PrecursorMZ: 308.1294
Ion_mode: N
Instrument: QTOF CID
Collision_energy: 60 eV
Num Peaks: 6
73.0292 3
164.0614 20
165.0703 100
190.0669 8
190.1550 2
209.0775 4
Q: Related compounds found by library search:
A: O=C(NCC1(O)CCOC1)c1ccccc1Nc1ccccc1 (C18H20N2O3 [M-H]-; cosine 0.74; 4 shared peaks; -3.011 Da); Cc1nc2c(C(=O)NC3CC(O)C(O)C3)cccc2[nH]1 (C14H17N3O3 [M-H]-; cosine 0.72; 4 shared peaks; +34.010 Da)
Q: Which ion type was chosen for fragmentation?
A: [M-H]-
Q: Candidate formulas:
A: C11H21ClFN5O2 (-0.3 ppm), C19H19NO3 (+0.6 ppm), C13H25Cl2N3O (-2.6 ppm), C14H28ClNS2 (+4.9 ppm); 33 CHNOPSFCl formulas within 10 ppm
Q: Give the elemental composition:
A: C19H19NO3
Q: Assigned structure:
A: CC(NC(=O)c1ccc2c(c1)Cc1ccccc1-2)C(C)C(=O)O
